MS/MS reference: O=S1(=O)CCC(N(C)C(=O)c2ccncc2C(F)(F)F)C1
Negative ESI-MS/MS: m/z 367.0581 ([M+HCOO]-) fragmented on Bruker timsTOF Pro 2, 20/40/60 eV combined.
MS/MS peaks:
78.986	3.8 CH3O2S-
126.014	3.8
146.021	100.0 C6H3F3N-
203.040	5.6
203.045	21.0 C8H6F3N2O-
